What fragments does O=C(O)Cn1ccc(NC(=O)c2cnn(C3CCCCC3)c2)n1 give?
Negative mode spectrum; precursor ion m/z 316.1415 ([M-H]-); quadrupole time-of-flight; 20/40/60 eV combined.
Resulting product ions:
m/z 192.114 | y 100 | assignment C10H14N3O- / m/z 316.141 | y 40 | assignment C15H18N5O3- / m/z 272.151 | y 19 | assignment C14H18N5O- / m/z 190.073 | y 16 | assignment C8H8N5O- / m/z 149.108 | y 6 | assignment C9H13N2-
Collision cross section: 172.3
